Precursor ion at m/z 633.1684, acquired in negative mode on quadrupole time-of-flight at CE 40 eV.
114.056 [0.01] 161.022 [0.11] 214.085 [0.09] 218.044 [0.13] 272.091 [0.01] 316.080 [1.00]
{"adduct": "[2M-H]-", "formula": "C14H14F3NO4", "fragments": "316.080 C14H13F3NO4-, 218.044 C9H7F3NO2-, 214.085 C11H11F3N-, 161.022 C7H4F3O-", "smiles": "O=C(O)C1CCN(C(=O)COc2cccc(C(F)(F)F)c2)C1", "name": "1-{2-[3-(trifluoromethyl)phenoxy]acetyl}pyrrolidine-3-carboxylic acid"}
